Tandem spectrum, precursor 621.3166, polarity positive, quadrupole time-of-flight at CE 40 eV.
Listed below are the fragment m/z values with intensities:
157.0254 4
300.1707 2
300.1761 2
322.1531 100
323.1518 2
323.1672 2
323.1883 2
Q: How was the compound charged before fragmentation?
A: [2M+Na]+
Q: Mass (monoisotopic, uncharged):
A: 299.1634
Q: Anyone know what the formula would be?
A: C17H21N3O2
Q: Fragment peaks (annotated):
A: 322.1531 C17H21N3NaO2+
